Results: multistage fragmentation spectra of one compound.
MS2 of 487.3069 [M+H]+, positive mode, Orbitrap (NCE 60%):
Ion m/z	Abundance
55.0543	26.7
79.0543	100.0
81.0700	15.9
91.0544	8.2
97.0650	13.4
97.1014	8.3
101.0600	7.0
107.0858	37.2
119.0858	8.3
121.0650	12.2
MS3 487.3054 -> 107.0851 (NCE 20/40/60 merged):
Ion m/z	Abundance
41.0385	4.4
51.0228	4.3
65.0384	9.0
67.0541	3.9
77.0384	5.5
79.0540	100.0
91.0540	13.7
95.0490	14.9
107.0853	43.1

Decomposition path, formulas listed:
C29H43O6+ -(C21H32O6)-> C8H11+
{"formula": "C29H42O6", "class": "Steroids and steroid derivatives / Pregnane steroids", "smiles": "C(=O)(COC(=O)CCC1CCCC1)C1(O)CCC2C3CCC4=CC(=O)CCC4(C)C3C(O)CC21C", "name": "Hydrocortisone cypionate"}
